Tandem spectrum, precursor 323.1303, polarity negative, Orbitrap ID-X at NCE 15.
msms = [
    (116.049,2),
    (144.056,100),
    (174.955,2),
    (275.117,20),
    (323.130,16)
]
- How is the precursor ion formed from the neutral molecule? [M-H]-
- Neutral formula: C18H17FN4O
- IHD? 12
- Functional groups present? amide; benzene ring; aryl fluoride
- Structure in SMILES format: Cc1cccc(C(=O)NCCn2cc(-c3ccccc3)nn2)c1F
